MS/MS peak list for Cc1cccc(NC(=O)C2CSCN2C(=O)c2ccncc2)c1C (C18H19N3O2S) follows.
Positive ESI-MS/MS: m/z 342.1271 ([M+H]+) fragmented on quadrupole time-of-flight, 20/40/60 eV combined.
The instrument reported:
> 30 %: 80.0495 [C5H6N+] / 342.1274 [C18H20N3O2S+]
5–30 %: 78.0339 [C5H4N+] / 79.0417 [C5H5N+] / 106.0293 [C6H4NO+] / 112.0222 / 121.0763 [C7H9N2+] / 140.0169 / 147.0556 [C8H7N2O+] / 193.0435 [C9H9N2OS+]
CCS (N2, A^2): 182.2
